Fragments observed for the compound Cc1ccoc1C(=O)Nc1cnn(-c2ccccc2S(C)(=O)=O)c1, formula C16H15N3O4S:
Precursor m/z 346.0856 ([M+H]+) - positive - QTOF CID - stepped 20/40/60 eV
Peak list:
msms <- data.frame(m_z = c(81.0335, 83.0490, 109.0287, 185.0588, 264.0437, 328.0749, 346.0865),
  RelativeIntensity = c(3.5, 3.3, 100.0, 2.9, 5.7, 10.4, 80.4))
CCS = 180.7
